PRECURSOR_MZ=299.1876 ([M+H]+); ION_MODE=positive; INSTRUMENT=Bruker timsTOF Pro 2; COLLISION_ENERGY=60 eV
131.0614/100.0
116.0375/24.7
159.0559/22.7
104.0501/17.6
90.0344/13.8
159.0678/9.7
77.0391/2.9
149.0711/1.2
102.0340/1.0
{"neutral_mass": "298.1794", "formula": "C17H22N4O", "groups": "amide, tertiary amine, benzene ring, piperidine, piperazine, imidazole", "smiles": "n1(C)cnc2cc(C(=O)N3CCN4CCCCC4C3)ccc21"}
